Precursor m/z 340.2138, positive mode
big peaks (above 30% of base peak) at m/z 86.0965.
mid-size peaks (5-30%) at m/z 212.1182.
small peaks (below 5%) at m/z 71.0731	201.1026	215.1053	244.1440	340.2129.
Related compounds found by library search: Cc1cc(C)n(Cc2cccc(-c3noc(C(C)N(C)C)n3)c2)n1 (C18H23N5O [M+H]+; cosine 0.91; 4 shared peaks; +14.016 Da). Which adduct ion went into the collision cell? [M+H]+. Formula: C19H25N5O. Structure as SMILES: CCC(c1nc(-c2cccc(Cn3nc(C)cc3C)c2)no1)N(C)C. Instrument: Bruker timsTOF Pro 2. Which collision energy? 20 eV. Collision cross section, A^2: 193.7.
